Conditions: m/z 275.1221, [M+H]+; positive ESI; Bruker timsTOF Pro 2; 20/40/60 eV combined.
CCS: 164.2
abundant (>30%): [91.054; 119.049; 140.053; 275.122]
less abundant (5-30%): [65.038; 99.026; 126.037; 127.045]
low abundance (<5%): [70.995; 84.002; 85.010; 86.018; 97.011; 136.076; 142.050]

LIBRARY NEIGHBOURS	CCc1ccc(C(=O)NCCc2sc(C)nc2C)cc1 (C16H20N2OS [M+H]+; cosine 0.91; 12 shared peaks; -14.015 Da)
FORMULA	C15H18N2OS
FRAGMENTS	140.053 C7H10NS+; 119.049 C8H7O+; 91.054 C7H7+
SMILES	Cc1ccc(C(=O)NCCc2sc(C)nc2C)cc1
